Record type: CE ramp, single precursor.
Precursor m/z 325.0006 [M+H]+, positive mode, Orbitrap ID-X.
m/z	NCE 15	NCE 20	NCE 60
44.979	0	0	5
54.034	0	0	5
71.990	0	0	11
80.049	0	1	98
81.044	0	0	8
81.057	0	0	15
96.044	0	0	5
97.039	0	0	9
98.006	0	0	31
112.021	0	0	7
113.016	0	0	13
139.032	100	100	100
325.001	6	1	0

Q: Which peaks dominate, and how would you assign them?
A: 139.032 C6H7N2S+; 113.016 C4H5N2S+
Q: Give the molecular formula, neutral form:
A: C13H13BrN2OS
Q: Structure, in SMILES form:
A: Cc1ccc(OCCSc2ncccn2)c(Br)c1
